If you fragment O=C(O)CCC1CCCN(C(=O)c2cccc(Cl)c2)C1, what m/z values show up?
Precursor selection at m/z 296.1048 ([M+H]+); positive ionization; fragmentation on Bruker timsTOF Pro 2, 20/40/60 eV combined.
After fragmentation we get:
- >30%: 138.9953,111.0005
- 5-30%: 296.1051,278.0949
- <5%: 75.0243
Collision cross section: 166.1
